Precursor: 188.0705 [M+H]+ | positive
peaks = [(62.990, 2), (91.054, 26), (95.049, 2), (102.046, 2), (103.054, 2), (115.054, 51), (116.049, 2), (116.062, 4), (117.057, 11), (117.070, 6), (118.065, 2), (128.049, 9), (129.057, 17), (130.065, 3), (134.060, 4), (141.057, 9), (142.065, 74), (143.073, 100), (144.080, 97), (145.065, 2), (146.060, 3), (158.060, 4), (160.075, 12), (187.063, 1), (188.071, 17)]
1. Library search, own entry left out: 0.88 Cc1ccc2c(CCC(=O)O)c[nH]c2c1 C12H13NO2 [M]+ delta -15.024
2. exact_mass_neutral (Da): 187.0633
3. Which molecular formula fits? C11H9NO2
4. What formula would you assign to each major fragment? 160.075 C10H10NO+, 144.080 C10H10N+, 143.073 C10H9N+, 142.065 C10H8N+, 129.057 C9H7N+
5. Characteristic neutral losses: CO (carbon monoxide) to 160.075, CO2 (carbon dioxide) to 144.080, CH2O2 (formic acid (or H2O + CO)) to 142.065
6. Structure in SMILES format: O=C(O)c1ccc(C)c2ncccc12
7. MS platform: Orbitrap ID-X
8. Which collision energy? NCE 60
